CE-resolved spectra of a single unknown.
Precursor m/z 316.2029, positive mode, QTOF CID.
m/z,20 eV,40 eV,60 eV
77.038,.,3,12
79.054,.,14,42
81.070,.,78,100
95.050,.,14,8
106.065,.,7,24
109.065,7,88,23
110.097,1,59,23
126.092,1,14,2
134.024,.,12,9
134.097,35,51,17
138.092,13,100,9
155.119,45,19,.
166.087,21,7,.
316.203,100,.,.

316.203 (C18H26N3O2+) rules the low-energy spectrum, and 81.070 (C6H9+) rules the high-energy one.
Ion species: [M+H]+. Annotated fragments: 166.087 C9H12NO2+, 155.119 C8H15N2O+, 138.092 C8H12NO+, 134.097 C9H12N+, 126.092 C7H12NO+, 110.097 C7H12N+, 109.065 C7H9O+, 106.065 C7H8N+. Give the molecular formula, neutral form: C18H25N3O2. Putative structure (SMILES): CC1Cc2ccccc2N1C(=O)CNC1CCCCC1C(N)=O.
